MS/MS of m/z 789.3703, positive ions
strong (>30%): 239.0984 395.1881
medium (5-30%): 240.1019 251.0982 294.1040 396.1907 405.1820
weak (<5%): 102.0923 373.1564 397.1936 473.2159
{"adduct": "[2M+H]+", "formula": "C22H23FN4O2", "fragments": "395.1881 C22H24FN4O2+, 294.1040 C17H13FN3O+, 239.0984 C15H12FN2+", "smiles": "O=C(NCc1cn(-c2ccccc2)nc1-c1ccc(F)cc1)NC1CCCOC1", "instrument": "Bruker timsTOF Pro 2", "collision_energy": "stepped 20/40/60 eV", "ccs": "276.0"}
